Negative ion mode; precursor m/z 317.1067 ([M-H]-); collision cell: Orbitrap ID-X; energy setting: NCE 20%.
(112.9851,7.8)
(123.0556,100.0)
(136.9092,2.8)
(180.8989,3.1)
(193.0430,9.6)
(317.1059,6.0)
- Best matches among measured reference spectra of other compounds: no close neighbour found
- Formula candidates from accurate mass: C15H18N4O2S (-3.4 ppm), C14H23Cl2F3 (+3.4 ppm), C8H23N4O5PS (+4.1 ppm), C12H20Cl2N6 (+4.2 ppm); 28 CHNOPSFCl formulas within 5 ppm
- What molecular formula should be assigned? C15H18N4O2S
- Major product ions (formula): 193.0430 C9H9N2OS-; 123.0556 C6H7N2O-
- DBE: 9
- 2D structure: Cc1cc(OC2CCN(C(=O)Nc3cccs3)C2)nc(C)n1
- Which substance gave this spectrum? 3-[(2,6-dimethylpyrimidin-4-yl)oxy]-N-(thiophen-2-yl)pyrrolidine-1-carboxamide
